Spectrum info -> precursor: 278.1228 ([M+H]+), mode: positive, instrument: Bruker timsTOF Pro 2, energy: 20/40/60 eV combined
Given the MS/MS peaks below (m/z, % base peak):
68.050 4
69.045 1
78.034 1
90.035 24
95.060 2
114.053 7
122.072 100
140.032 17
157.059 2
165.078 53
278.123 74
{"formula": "C10H14F3N5O", "smiles": "CN(CC(F)(F)F)C(=O)NC1CCCn2ncnc21"}
